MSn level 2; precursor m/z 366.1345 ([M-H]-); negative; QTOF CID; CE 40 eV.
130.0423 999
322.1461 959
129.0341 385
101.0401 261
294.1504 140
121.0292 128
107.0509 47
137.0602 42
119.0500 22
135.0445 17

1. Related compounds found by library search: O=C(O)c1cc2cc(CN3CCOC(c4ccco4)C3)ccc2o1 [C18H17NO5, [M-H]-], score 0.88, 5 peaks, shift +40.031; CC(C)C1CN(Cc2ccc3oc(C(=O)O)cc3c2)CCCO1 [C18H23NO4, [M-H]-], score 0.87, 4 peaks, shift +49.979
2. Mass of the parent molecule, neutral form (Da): 367.1420
3. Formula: C21H21NO5
4. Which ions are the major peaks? 322.1461 C20H20NO3-, 294.1504 C19H20NO2-, 137.0602 C8H9O2-, 130.0423 C9H6O-, 129.0341 C9H5O-, 121.0292 C7H5O2-, 107.0509 C7H7O-, 101.0401 C8H5-
5. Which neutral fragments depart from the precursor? CO2 (carbon dioxide) to 322.1461
6. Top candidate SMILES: C(c1ccc2oc(C(=O)O)cc2c1)N1CCOC(c2cccc(OC)c2)C1
